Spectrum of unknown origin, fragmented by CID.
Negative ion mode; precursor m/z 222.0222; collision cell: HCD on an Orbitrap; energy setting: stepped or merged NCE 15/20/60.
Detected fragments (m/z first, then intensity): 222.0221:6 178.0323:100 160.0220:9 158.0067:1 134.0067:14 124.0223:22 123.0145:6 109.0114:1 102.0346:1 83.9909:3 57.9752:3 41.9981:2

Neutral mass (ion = [M-H]-): 222.0222 + 1.0073 = 223.0295 Da.
Filtering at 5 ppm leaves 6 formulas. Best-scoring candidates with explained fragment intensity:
C7H7F2NO5 +1.1 ppm, 63%
C8H11F2NS2 -2.8 ppm, 22%
C10H9NO3S -3.8 ppm, 100%
m/z 57.9752 fits C10H9NO3S (as CNS-) and rules out C7H7F2NO5.
The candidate C10H9NO3S wins on explained fragment intensity; error -3.8 ppm, RDBE 7.
Annotated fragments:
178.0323 C9H8NOS-, loss of carbon dioxide (CO2)
160.0220 C9H6NS-, loss of CH2O3
134.0067 C7H4NS-, loss of C3H4O3
124.0223 C6H6NS-, loss of C4H2O3
123.0145 C6H5NS-, loss of C4H3O3
Structure: O=C(O)CC1Sc2ccccc2NC1=O (C10H9NO3S).
Mirror-image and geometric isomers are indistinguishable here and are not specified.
